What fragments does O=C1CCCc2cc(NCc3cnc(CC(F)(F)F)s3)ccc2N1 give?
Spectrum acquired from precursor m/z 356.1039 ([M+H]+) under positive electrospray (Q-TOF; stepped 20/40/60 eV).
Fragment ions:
strong (>30%): 121.0771 176.0956 [C10H12N2O+]
medium (5-30%): 132.0816 147.0926 168.0100 [C5H5F3NS+] 180.0098 [C6H5F3NS+] 356.1049 [C16H17F3N3OS+]
Collision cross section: 205.6
